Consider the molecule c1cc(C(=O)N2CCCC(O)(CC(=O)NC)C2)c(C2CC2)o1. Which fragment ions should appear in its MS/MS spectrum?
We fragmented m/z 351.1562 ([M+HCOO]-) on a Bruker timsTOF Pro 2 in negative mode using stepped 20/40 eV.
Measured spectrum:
mz,intensity,formula
162.0567,5,C9H8NO2-
166.0860,8,C9H12NO2-
186.0890,9,
186.0944,8,C12H12NO-
232.0972,100,C13H14NO3-
233.0964,12,
CCS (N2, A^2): 180.9
